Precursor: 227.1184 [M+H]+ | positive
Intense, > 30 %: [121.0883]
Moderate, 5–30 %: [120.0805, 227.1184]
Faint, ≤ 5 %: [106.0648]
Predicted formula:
C14H14N2O
Determine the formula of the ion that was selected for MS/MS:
C14H15N2O+
Q: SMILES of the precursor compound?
CC(C)(C(=O)c1cccnc1)c1cccnc1
Name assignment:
metyrapone
Instrument:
Orbitrap ID-X
Collision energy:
NCE 30%
